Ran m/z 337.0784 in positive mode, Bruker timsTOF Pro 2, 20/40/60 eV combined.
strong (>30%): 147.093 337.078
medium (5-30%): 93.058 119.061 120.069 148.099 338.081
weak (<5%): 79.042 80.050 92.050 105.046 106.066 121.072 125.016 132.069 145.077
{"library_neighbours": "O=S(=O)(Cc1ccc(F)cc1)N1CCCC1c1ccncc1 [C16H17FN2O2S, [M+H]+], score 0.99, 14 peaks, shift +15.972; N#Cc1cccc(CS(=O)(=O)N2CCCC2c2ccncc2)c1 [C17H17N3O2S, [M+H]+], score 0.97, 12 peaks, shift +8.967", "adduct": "[M+H]+", "formula": "C16H17ClN2O2S", "fragments": "147.093 C9H11N2+, 125.016 C5H5N2S+, 93.058 C6H7N+, 79.042 C5H5N+", "smiles": "O=S(=O)(Cc1cccc(Cl)c1)N1CCCC1c1ccncc1", "name": "4-{1-[(3-chlorophenyl)methanesulfonyl]pyrrolidin-2-yl}pyridine"}
